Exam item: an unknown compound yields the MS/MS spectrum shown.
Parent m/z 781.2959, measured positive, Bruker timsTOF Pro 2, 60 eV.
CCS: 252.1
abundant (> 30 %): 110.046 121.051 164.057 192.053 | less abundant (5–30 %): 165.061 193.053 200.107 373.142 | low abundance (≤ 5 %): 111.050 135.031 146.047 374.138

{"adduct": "[2M+H]+", "neutral_mass": "390.1440", "precursor_ion": "C40H37N12O6+", "fragments": "200.107 C13H14NO+; 192.053 C7H6N5O2+; 164.057 C6H6N5O+; 146.047 C6H4N5+; 135.031 C5H3N4O+; 110.046 C3H4N5+", "formula": "C20H18N6O3", "rdbe": "15", "groups": "amide, benzene ring", "smiles": "Cc1cccc(Oc2cccc(NC(=O)CCc3nc(-c4nnc[nH]4)no3)c2)c1"}
